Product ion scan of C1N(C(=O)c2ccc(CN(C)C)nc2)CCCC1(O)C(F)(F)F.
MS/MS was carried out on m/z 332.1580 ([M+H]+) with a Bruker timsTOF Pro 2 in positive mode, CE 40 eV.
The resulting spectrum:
mz,intensity,formula
92.050,745,C6H6N+
106.065,107,C7H8N+
107.073,89,
108.045,124,
120.045,340,C7H6NO+
122.060,84,C7H8NO+
132.081,220,
133.088,129,
134.096,75,
168.064,521,C6H9F3NO+
259.105,999,C12H14F3N2O+
275.100,469,C12H14F3N2O2+
287.100,771,C13H14F3N2O2+
289.115,177,C13H16F3N2O2+
330.143,166,
332.158,999,C15H21F3N3O2+
Collision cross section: 178.0
